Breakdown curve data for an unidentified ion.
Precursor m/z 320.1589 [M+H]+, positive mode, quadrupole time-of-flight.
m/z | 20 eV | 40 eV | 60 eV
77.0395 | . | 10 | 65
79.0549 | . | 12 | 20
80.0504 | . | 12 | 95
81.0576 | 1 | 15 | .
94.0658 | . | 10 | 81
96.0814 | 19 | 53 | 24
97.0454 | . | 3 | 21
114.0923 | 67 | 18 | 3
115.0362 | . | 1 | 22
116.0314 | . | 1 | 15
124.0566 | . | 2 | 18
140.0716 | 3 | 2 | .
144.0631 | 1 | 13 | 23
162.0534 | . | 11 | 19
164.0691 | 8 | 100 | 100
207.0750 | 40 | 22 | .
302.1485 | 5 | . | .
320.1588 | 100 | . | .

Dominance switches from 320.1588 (C14H21F3N3O2+) to 164.0691 (C7H9F3N+) across the collision energy range.
Question: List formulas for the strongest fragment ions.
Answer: 207.0750 C8H10F3N2O+, 164.0691 C7H9F3N+, 162.0534 C7H7F3N+, 114.0923 C6H12NO+, 96.0814 C6H10N+, 81.0576 C5H7N+
Question: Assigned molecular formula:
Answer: C14H20F3N3O2
Question: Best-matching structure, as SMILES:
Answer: O=C(NCC12CNCC1(C(F)(F)F)C2)N1CC(O)(C2CC2)C1
